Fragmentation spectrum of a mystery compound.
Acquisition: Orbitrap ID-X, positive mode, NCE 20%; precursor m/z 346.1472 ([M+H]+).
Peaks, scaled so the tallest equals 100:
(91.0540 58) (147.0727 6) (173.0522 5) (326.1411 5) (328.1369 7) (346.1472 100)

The [M+H]+ assignment implies a neutral mass of 346.1472 - 1.0073 = 345.1399 Da.
29 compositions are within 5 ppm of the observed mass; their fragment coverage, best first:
C17H17F2N5O -0.6 ppm, 100%
C12H23N7OS2 -1.8 ppm, 87%
C14H18F3N5O2 -3.9 ppm, 85%
C19H23NO3S +0.2 ppm, 81%
C11H19N7O6 +0.7 ppm, 81%
Fragment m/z 147.0727 (C6H9F2N2+) is derivable from C17H17F2N5O only; C12H23N7OS2 lacks the atoms for it.
C17H17F2N5O (-0.6 ppm, RDBE 11) gives the best fit to the product ions.
Interpreting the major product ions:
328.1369 C17H16F2N5+, loss of water (H2O)
326.1411 C17H17FN5O+, loss of hydrogen fluoride (FH)
173.0522 C7H7F2N2O+, loss of C10H11N3
147.0727 C6H9F2N2+, loss of C11H9N3O
91.0540 C7H7+, loss of C10H11F2N5O; benzyl/tropylium
Fragments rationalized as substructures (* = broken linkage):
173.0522 *C(=O)c1c(C)nn(C(F)F)c1C
147.0727 *c1c(C)nn(C(F)F)c1C
91.0540 *Cc1ccccc1
In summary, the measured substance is Cc1nn(C(F)F)c(C)c1C(=O)Nc1ccn(Cc2ccccc2)n1, of composition C17H17F2N5O.
